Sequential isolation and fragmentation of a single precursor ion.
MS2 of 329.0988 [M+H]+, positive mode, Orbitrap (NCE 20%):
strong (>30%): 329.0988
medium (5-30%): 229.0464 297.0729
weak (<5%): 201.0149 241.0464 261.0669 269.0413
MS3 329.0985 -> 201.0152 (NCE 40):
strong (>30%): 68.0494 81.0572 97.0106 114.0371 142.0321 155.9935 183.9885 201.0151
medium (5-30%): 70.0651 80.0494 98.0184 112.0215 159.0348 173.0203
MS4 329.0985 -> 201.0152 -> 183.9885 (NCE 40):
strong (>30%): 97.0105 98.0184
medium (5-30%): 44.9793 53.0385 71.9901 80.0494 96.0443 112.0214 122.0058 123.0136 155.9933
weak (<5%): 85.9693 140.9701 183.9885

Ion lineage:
C14H21N2O3S2+ -(C7H12O2)-> C7H9N2OS2+ -(H3N)-> C7H6NOS2+
FORMULA: C14H20N2O3S2
SMILES: CCC(Sc1nc2c(c(=O)n1CC)SC(C)C2)C(=O)OC
